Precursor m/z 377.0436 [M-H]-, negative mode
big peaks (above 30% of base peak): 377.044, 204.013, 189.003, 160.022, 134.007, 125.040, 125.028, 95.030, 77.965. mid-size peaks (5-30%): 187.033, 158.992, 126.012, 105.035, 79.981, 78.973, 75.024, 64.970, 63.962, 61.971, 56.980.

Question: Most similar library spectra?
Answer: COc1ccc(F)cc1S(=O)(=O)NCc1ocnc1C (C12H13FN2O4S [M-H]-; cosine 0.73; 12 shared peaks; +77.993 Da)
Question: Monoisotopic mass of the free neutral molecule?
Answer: 378.0508
Question: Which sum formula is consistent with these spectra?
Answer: C17H15FN2O3S2
Question: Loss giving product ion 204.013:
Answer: C10H7NS
Question: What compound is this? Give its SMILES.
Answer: COc1ccc(F)cc1S(=O)(=O)NCc1cccnc1-c1ccsc1
Question: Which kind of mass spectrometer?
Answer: Orbitrap ID-X, MSn scans merged into one pseudo-MS2
Question: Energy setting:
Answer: NCE 20/40/45/60 merged
